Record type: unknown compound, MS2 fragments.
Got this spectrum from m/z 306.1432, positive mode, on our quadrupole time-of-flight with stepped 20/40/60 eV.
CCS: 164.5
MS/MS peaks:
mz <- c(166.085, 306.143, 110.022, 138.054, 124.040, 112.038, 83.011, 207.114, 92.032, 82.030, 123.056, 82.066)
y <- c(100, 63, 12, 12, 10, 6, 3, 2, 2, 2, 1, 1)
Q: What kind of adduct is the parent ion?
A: [M+H]+
Q: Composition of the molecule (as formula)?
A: C13H18F3N3O2
Q: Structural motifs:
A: amide, tertiary amine, piperidine, trifluoromethyl
Q: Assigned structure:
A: c1(C(=O)NC2CCCN(CC(F)(F)F)C2)nc(C)oc1C
